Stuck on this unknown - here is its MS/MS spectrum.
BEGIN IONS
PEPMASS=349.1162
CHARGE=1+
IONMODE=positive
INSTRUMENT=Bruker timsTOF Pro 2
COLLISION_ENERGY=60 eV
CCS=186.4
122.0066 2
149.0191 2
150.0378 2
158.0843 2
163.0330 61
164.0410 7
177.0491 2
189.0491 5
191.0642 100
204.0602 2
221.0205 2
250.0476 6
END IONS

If [M+H]+ is correct, the neutral compound is 349.1162 - 1.0073 = 348.1089 Da.
Considering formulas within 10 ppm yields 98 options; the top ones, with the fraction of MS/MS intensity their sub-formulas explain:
C13H21N2O7P +0.8 ppm, 99%
C18H15F3N2O2 +1.0 ppm, 100%
C12H17FN4O7 +2.3 ppm, 100%
C16H20N4OS2 +3.1 ppm, 100%
Fragment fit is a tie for C16H20N4OS2 and C18H15F3N2O2. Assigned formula C16H20N4OS2 (+3.1 ppm, RDBE 9).
Candidate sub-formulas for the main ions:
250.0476 C11H12N3S2+, loss of C5H9NO
191.0642 C10H11N2S+, loss of C6H10N2OS
189.0491 C10H9N2S+, loss of C6H12N2OS
Cleavage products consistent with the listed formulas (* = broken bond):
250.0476 *CSc1nc(N)c2c3c(sc2n1)CCCC3
191.0642 *c1nc(*)c2c3c(sc2n1)CCCC3
189.0491 *c1nc(*)c2c3c(sc2n1)CCCC3
In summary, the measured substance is Nc1nc(SCC(=O)NCC2CC2)nc2sc3c(c12)CCCC3, of composition C16H20N4OS2.
